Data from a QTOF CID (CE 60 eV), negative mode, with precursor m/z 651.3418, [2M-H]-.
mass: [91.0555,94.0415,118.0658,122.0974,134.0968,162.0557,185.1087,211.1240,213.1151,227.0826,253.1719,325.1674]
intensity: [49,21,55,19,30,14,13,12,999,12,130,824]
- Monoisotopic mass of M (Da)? 326.1743
- Assigned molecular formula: C18H22N4O2
- Peak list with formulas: 325.1674 C18H21N4O2-, 213.1151 C12H13N4-, 134.0968 C9H12N-, 118.0658 C8H8N-, 91.0555 C7H7-
- What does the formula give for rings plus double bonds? 10
- Propose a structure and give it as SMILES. CC1CC(n2nnc3c2CN(Cc2cccc(C(=O)O)c2)CC3)C1
- Name: 3-{[3-(3-methylcyclobutyl)-3H,4H,5H,6H,7H-[1,2,3]triazolo[4,5-c]pyridin-5-yl]methyl}benzoic acid
